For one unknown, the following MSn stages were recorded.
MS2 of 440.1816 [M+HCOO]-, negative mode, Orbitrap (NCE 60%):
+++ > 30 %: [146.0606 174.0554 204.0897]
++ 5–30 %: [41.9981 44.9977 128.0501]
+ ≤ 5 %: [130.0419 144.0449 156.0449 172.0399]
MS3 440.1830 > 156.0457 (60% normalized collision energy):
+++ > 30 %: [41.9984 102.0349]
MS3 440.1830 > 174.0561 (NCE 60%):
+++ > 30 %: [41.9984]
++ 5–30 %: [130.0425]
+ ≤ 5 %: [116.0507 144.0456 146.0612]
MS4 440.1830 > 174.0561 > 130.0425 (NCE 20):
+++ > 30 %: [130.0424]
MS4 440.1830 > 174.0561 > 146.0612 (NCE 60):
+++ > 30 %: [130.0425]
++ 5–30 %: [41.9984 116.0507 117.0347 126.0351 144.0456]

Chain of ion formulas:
C23H26N3O6- -(C13H20N2O5)-> C10H6NO-
C23H26N3O6- -(C13H18N2O4)-> C10H8NO2- -(CH2NO)-> C9H6O-
C23H26N3O6- -(C13H18N2O4)-> C10H8NO2- -(CO)-> C9H8NO-
Write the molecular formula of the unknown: C22H25N3O4. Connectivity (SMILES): COc1ccc(C(=O)N2CCCC2)cc1NC(=O)NC1c2ccccc2CC1O.
